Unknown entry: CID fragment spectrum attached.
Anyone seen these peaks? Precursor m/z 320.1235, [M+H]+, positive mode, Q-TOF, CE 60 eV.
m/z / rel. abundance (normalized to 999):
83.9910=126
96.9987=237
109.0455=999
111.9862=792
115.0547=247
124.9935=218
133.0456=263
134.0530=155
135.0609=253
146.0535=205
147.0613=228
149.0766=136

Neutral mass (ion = [M+H]+): 320.1235 - 1.0073 = 319.1162 Da.
Elemental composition C16H18FN3OS (+2.4 ppm, RDBE 9), picked from 48 formulas within 10 ppm.
Top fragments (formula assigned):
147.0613 C10H8F+, loss of C6H11N3OS
135.0609 C9H8F+, loss of C7H11N3OS
133.0456 C9H6F+, loss of C7H13N3OS
124.9935 C5H3NOS+, loss of C11H16FN2
115.0547 C9H7+, loss of C7H12FN3OS
111.9862 C4H2NOS+, loss of C12H17FN2
109.0455 C7H6F+, loss of C9H13N3OS; fluorobenzyl
Explained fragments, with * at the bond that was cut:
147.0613 *C(C)CC(*)c1cccc(F)c1
124.9935 *Cc1nc(C(*)=O)cs1
111.9862 *C(=O)c1csc(*)n1
109.0455 *C(*)c1cccc(F)c1
Candidate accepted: CC1CC(c2cccc(F)c2)N(C(=O)c2csc(CN)n2)C1, C16H18FN3OS.
